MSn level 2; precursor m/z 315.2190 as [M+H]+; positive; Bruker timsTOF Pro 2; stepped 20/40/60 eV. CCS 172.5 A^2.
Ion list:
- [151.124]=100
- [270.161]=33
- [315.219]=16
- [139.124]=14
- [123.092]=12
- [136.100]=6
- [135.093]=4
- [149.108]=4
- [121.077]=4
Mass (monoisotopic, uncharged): 314.2107
Assign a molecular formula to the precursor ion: C18H27N4O+
Peak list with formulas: 270.161 C16H20N3O+, 151.124 C9H15N2+, 139.124 C8H15N2+, 136.100 C8H12N2+, 123.092 C7H11N2+
Interpret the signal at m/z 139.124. C8H15N2+
Which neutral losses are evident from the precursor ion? C2H7N (dimethylamine or ethylamine) to 270.161
Provide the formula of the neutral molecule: C18H26N4O
What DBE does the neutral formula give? 8
Notes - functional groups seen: amide; aniline nitrogen; benzene ring; pyrazole
Compound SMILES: CCc1nn(C)c(CC)c1CNc1cccc(C(=O)N(C)C)c1
Which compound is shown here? 3-{[(3,5-diethyl-1-methyl-1H-pyrazol-4-yl)methyl]amino}-N,N-dimethylbenzamide
